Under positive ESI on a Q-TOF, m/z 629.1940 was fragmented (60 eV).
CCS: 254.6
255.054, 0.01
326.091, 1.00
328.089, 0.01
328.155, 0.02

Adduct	[2M+Na]+
Neutral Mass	303.1019
Formula	C15H14FN3O3
Rdbe	10
Smiles	NC(=O)C1CCC1C(=O)Nc1cc(-c2cccc(F)c2)on1
